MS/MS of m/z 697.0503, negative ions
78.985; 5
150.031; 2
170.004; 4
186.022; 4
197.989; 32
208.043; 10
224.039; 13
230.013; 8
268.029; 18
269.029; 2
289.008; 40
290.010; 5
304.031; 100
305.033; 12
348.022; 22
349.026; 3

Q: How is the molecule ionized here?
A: [2M-H]-
Q: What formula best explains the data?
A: C12H15NO7S2
Q: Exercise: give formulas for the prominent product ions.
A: 348.022 C12H14NO7S2-; 268.029 C11H10NO5S-; 230.013 C8H8NO5S-; 224.039 C10H10NO3S-; 208.043 C10H10NO2S-; 186.022 C7H8NO3S-; 170.004 C7H6O3S-; 78.985 CH3O2S-
Q: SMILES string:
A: COc1cc(C(=O)O)ccc1S(=O)(=O)NC1CCS(=O)(=O)C1
Q: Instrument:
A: Bruker timsTOF Pro 2
Q: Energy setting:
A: 60 eV
Q: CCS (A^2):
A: 253.6
